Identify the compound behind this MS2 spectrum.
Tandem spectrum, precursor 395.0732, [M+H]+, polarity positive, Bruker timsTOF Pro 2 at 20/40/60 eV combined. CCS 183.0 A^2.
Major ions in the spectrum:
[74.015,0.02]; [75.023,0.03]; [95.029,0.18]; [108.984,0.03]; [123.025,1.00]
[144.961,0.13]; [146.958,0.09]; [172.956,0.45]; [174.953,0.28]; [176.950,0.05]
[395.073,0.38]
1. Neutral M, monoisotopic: 394.0651
2. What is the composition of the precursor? C19H18Cl2FN2O2+
3. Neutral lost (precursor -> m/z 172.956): C12H15FN2O
4. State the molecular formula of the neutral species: C19H17Cl2FN2O2
5. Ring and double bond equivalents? 11
6. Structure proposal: O=C(c1ccccc1F)N1CCCN(C(=O)c2cccc(Cl)c2Cl)CC1
7. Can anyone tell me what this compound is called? 1-(2,3-dichlorobenzoyl)-4-(2-fluorobenzoyl)-1,4-diazepane
